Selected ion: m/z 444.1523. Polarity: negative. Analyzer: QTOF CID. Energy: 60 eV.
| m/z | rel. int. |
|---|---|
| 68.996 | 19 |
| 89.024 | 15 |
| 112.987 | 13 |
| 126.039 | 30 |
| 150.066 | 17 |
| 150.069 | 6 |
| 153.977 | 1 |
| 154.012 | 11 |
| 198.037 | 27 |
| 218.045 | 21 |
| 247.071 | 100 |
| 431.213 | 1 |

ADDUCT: [M+HCOO]-
NEUTRAL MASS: 399.1529
CANDIDATE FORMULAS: C18H29Cl2F2NO2 (-0.6 ppm), C20H22FN5OS (+3.0 ppm), C16H27F2NO6S (+3.5 ppm), C15H22F5N5S (+6.2 ppm); 114 CHNOPSFCl formulas within 10 ppm
FORMULA: C20H22FN5OS
GROUPS: urea, benzene ring, imidazole, thiazole, aryl fluoride
NAME: 3-[2-(4-fluorophenyl)-4,5,6,7-tetrahydro-1,3-benzothiazol-7-yl]-1-[1-(1-methyl-1H-imidazol-2-yl)ethyl]urea
SMILES: CC(NC(=O)NC1CCCc2nc(-c3ccc(F)cc3)sc21)c1nccn1C
